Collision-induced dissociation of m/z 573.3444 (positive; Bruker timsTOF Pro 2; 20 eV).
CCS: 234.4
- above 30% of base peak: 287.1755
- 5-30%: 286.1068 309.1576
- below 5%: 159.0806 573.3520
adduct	[2M+H]+
formula	C17H22N2O2
smiles	CC1(CNC(=O)c2cccc3c2CCCC3)CCC(=O)N1
